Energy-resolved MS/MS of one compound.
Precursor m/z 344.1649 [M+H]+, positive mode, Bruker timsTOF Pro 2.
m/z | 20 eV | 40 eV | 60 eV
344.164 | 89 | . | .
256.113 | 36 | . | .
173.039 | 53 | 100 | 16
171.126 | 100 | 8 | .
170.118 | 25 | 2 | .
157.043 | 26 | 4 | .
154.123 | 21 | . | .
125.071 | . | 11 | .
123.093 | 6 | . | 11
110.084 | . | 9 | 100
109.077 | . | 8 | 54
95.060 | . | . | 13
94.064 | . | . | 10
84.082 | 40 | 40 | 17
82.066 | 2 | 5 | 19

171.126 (C9H17NO2+) dominates at low energy and 110.084 (C6H10N2+) at high energy.
{"fragments": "256.113 C11H18N3O2S+, 171.126 C9H17NO2+, 170.118 C9H16NO2+, 157.043 C6H9N2OS+, 154.123 C9H16NO+, 110.084 C6H10N2+, 109.077 C6H9N2+, 95.060 C5H7N2+", "formula": "C15H25N3O4S", "smiles": "Cc1nn(C)c(C)c1S(=O)(=O)N1CC(C)(C)OC2(CCOC2)C1"}
